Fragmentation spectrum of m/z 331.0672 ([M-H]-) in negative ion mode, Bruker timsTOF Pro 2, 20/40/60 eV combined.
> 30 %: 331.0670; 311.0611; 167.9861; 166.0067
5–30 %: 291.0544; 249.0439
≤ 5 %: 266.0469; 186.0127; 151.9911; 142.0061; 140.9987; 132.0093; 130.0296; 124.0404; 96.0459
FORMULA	C14H15ClF2N2O3
GROUPS	amide, lactam, benzene ring, aryl chloride
SMILES	O=C1CCCC(C(=O)Nc2cccc(Cl)c2OCC(F)F)N1
NAME	(2R)-N-[3-chloro-2-(2,2-difluoroethoxy)phenyl]-6-oxopiperidine-2-carboxamide
